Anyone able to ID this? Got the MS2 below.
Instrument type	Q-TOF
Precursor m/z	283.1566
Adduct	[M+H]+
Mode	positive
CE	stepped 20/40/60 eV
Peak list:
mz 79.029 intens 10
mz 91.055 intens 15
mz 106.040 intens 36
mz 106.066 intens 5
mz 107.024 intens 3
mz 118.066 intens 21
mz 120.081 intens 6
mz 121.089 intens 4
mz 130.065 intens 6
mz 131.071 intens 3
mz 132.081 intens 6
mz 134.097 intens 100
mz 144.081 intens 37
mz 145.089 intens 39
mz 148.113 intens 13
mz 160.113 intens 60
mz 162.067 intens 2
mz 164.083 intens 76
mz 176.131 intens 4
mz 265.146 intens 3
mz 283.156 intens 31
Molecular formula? C16H18N4O
Structure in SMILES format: N1(C(=O)c2cnccn2)Cc2ccccc2N(C)CC1C
